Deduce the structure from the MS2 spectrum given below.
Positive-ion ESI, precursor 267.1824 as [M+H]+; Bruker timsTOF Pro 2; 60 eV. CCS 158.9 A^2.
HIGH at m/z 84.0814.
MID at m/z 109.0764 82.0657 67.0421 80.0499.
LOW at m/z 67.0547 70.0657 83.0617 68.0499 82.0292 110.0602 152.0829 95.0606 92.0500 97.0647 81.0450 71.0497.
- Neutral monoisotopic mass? 266.1743
- Best-matching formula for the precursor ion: C13H23N4O2+
- Formula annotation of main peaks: 109.0764 C6H9N2+; 84.0814 C5H10N+; 83.0617 C4H7N2+; 82.0657 C5H8N+; 80.0499 C5H6N+; 70.0657 C4H8N+; 67.0547 C5H7+; 67.0421 C4H5N+
- Deduce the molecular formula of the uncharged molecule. C13H22N4O2
- Elucidated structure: C1CC(OC)CN(C(=O)NCCc2cnn(C)c2)C1
- Chemical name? 3-methoxy-N-[2-(1-methyl-1H-pyrazol-4-yl)ethyl]piperidine-1-carboxamide
